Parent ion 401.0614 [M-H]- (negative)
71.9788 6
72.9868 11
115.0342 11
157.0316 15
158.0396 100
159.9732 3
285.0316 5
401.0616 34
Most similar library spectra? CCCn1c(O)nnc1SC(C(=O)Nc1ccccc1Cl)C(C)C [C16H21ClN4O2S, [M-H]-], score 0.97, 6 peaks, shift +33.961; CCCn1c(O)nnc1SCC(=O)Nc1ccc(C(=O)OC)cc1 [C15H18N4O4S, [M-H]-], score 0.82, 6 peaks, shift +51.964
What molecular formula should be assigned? C16H20Cl2N4O2S
What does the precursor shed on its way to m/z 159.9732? C10H15N3O2S
Proposed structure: c1(Cl)ccc(Cl)c(NC(=O)C(Sc2nnc(O)n2CCC)C(C)C)c1
Instrument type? Bruker timsTOF Pro 2
Energy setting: stepped 20/40/60 eV
Collision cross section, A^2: 190.4
